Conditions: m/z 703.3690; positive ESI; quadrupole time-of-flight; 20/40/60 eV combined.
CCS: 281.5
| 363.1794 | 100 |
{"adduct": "[2M+Na]+", "formula": "C19H24N4O2", "precursor_ion": "C38H48N8NaO4+"}
